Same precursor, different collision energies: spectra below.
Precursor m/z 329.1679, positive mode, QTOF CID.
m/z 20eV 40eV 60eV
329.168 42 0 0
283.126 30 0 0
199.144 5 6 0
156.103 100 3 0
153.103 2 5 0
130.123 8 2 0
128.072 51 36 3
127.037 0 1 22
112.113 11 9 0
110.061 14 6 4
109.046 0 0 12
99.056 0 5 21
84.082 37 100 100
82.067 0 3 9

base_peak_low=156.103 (C8H14NO2+); base_peak_high=84.082 (C5H10N+)
adduct	[M+H]+
formula	C16H22F2N2O3
name	N-[2-(3,4-difluorophenoxy)ethyl]-4-ethoxypiperidine-1-carboxamide
smiles	C(COc1ccc(F)c(F)c1)NC(=O)N1CCC(OCC)CC1
